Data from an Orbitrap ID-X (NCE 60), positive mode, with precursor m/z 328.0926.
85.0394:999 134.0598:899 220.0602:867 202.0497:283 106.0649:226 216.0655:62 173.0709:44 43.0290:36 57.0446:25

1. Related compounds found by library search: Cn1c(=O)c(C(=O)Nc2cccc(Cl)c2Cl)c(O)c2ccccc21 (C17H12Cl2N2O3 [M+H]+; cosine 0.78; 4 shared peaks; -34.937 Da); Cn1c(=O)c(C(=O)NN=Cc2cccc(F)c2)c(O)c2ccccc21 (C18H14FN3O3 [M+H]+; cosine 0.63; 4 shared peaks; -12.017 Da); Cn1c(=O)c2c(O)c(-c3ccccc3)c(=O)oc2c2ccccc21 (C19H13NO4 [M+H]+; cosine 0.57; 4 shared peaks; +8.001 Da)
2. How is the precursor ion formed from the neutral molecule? [M+H]+
3. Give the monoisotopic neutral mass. 327.0855
4. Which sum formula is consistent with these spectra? C16H13N3O5
5. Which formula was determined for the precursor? C16H14N3O5+
6. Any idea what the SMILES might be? CC(=O)Oc1c(C(=O)c2nnc(C)o2)c(=O)n(C)c2ccccc12
